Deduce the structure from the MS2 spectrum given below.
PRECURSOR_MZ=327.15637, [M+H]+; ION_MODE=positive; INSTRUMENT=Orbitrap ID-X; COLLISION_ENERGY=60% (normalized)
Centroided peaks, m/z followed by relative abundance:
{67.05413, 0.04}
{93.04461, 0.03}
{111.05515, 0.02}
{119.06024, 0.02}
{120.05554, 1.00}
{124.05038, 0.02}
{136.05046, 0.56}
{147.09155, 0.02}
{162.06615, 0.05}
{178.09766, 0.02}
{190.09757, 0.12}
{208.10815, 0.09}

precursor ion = C16H19N6O2+
formula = C16H18N6O2
rdbe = 11
smiles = Cn1nc(C2CCCOC2)cc1NC(=O)c1nccn2ccnc12
